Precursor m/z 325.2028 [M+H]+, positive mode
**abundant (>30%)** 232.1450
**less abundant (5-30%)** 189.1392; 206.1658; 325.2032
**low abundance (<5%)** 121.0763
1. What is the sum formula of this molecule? C19H24N4O
2. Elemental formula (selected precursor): C19H25N4O+
3. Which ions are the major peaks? 232.1450 C13H18N3O+, 206.1658 C12H20N3+, 189.1392 C12H17N2+
4. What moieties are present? tertiary amine; urea; benzene ring; pyridine; piperidine
5. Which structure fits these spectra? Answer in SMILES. CC1CN(Cc2ccccn2)CCC1NC(=O)Nc1ccccc1
6. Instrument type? Bruker timsTOF Pro 2
7. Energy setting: 20 eV
8. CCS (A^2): 181.3
